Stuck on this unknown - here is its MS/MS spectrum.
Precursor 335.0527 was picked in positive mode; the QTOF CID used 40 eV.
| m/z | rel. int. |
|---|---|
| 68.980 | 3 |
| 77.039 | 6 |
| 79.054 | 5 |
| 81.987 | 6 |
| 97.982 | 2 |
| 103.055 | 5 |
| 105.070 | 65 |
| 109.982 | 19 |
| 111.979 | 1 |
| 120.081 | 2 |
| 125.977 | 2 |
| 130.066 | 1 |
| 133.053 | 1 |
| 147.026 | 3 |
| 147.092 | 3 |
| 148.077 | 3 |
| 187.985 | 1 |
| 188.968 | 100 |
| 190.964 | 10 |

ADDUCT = [M+H]+
NEUTRAL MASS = 334.0446
FRAGMENTS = 147.092 C9H11N2+; 105.070 C8H9+; 103.055 C8H7+; 81.987 C4H2S+; 79.054 C6H7+; 77.039 C6H5+
FORMULA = C15H14N2O3S2
GROUPS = sulfone; benzene ring; thiophene
NAME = 5-(5-methanesulfonylthiophen-3-yl)-3-[(2-methylphenyl)methyl]-1,2,4-oxadiazole
SMILES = Cc1ccccc1Cc1noc(-c2csc(S(C)(=O)=O)c2)n1
